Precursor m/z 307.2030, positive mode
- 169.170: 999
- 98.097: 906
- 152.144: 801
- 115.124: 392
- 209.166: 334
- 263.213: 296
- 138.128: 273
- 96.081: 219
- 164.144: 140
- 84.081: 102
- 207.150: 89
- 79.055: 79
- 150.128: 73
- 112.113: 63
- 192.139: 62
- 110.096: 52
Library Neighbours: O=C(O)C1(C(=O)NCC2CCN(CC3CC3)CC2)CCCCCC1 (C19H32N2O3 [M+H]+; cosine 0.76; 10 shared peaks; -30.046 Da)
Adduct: [M+H]+
Formula: C17H26N2O3
Neutral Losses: CO2 (carbon dioxide) to 263.213
Smiles: C1C=CCC1(C(=O)O)C(=O)NCC1CCCN(CC2CC2)C1
Instrument: Bruker timsTOF Pro 2
Collision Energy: 40 eV
